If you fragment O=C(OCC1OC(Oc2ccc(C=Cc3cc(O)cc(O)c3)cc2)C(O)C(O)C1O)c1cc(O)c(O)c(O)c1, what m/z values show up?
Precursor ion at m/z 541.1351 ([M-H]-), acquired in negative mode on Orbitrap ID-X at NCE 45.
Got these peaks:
123.0082 5
124.0160 3
125.0237 13
151.0029 16
168.0056 5
169.0133 100
211.0240 3
227.0704 36
241.0345 4
253.0343 2
313.0555 63
541.1351 2
